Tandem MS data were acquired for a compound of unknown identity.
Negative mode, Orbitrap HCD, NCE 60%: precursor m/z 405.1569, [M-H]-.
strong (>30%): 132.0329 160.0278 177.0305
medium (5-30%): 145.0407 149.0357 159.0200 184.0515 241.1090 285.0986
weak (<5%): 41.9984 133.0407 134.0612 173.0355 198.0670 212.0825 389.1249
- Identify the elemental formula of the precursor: C22H21N4O4-
- Peak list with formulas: 285.0986 C14H13N4O3-, 184.0515 C10H6N3O-, 160.0278 C8H4N2O2-, 145.0407 C8H5N2O-, 132.0329 C7H4N2O-
- The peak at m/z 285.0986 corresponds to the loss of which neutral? C8H8O
- Empirical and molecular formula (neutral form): C22H22N4O4
- Resolved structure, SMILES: COc1ccnc2[nH]cc(C(=O)C(=O)N3CCN(C(=O)c4ccccc4)CC3C)c12
